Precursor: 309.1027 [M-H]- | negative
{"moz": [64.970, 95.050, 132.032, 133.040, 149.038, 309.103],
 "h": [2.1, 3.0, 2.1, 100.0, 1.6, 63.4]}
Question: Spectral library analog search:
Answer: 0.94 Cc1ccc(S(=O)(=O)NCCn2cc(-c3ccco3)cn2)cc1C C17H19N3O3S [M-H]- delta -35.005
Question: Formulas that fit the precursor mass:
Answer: C13H18N4O3S (0.0 ppm), C13H15F5N2O (-1.5 ppm), C8H13F3N8O2 (-4.4 ppm); 20 CHNOPSFCl formulas within 5 ppm
Question: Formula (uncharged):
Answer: C13H18N4O3S
Question: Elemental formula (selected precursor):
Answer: C13H17N4O3S-
Question: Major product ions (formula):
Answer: 133.040 C7H5N2O-
Question: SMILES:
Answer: O=S(=O)(NCCn1cc(-c2ccoc2)cn1)N1CCCC1
Question: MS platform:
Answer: Orbitrap ID-X
Question: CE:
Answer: stepped or merged NCE 20/30/60
